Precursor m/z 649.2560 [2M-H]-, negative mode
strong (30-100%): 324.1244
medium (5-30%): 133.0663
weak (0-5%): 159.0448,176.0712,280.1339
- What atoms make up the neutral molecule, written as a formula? C19H19NO4
- Give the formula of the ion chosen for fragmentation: C38H37N2O8-
- Putative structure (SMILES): C1COc2ccccc2C1C(=O)NCCc1ccc(C(=O)O)cc1
- Instrument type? Bruker timsTOF Pro 2
- Collision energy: 20/40/60 eV combined
- Collision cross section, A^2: 251.7
